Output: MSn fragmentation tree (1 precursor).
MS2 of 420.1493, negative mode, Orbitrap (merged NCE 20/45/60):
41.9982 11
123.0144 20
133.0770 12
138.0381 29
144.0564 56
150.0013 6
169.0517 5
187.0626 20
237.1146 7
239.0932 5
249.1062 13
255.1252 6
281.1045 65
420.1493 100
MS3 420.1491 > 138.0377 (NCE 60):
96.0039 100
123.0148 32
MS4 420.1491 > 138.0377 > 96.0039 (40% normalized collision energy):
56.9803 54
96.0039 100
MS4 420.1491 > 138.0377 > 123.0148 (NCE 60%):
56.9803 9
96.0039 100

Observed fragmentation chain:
C22H22N5O2S- -(C15H14N4O2)-> C7H8NS- -(C2H4N)-> C5H4S-
C22H22N5O2S- -(C15H14N4O2)-> C7H8NS- -(CH3)-> C6H5NS-
Q: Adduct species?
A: [M-H]-
Q: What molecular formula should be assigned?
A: C22H23N5O2S
Q: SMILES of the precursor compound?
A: CSc1cccc(NC(=O)C2CCN(C(=O)c3cc(-c4ccncc4)n[nH]3)CC2)c1
Q: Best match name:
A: N-[3-(METHYLSULFANYL)PHENYL]-1-[5-(PYRIDIN-4-YL)-1H-PYRAZOLE-3-CARBONYL]PIPERIDINE-4-CARBOXAMIDE
